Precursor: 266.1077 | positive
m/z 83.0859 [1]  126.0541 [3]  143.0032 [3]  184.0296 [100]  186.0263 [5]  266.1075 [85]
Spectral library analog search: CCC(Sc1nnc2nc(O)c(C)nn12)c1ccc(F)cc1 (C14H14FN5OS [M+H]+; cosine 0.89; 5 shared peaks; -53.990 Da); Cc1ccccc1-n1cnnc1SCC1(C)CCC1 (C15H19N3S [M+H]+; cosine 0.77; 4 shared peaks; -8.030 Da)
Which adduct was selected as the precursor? [M+H]+
Provide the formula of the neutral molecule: C11H15N5OS
Groups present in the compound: thioether
Proposed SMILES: Cc1nn2c(SCC3CCCC3)nnc2nc1O
Name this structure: 3-[(cyclopentylmethyl)sulfanyl]-6-methyl-[1,2,4]triazolo[4,3-b][1,2,4]triazin-7-ol
Instrument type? Bruker timsTOF Pro 2
Collision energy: 20 eV
CCS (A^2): 163.4
